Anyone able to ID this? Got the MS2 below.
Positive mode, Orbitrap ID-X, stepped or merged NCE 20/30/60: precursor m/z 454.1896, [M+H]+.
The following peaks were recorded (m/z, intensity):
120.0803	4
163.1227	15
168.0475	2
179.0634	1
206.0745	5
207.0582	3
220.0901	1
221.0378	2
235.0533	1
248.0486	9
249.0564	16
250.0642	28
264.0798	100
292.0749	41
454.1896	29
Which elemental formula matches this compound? C23H27N5O3S
Contained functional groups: amide; aniline nitrogen; thioether; benzene ring; pyridine; piperazine; pyrimidine
Proposed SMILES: n1cc(CC)c(SCC(=O)N2CCN(c3ccccc3)CC2)c2c(=O)n(C)c(=O)n(C)c12
